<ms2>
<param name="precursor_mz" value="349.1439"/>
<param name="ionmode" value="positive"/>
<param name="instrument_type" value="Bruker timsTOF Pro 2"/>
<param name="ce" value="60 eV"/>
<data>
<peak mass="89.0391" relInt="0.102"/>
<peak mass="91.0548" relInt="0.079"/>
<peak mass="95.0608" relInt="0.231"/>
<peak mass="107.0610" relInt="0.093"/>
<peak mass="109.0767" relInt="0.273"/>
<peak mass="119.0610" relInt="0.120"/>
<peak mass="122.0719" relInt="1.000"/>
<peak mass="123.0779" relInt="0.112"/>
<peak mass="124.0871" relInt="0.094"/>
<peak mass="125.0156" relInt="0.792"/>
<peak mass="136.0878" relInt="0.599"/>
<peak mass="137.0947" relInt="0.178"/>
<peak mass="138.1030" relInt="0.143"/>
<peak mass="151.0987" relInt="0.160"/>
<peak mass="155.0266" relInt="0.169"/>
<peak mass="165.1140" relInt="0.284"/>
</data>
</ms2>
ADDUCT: [M+H]+
NEUTRAL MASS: 348.1353
PRECURSOR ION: C17H22ClN4O2+
FRAGMENTS: 136.0878 C7H10N3+, 125.0156 C7H6Cl+, 122.0719 C6H8N3+
DIAGNOSTIC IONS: 125.0156 = chlorobenzyl
FORMULA: C17H21ClN4O2
RDBE: 9
GROUPS: amide, methoxy, aniline nitrogen, benzene ring, pyrimidine, aryl chloride
NAME: 2-(2-chloro-6-methoxyphenyl)-N-{[2-(dimethylamino)pyrimidin-5-yl]methyl}-N-methylacetamide
SMILES: COc1cccc(Cl)c1CC(=O)N(C)Cc1cnc(N(C)C)nc1
